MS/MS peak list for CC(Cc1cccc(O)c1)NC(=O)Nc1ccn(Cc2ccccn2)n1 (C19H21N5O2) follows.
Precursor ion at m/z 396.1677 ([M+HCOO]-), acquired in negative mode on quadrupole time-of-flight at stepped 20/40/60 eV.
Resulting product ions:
133.0617 [10] 150.0927 [16] 176.0732 [38]
176.0777 [18] 350.1632 [100] 350.1694 [27]
Collision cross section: 198.0
